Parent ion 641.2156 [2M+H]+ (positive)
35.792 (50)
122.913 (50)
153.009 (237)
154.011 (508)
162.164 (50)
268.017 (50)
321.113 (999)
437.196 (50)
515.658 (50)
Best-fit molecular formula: C15H17ClN4O2
Deduced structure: Cc1ccc(C(=O)N2CCC(c3nc(=O)[nH][nH]3)CC2)c(Cl)c1
MS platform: Bruker timsTOF Pro 2
CE: 40 eV
Collision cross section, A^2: 230.6
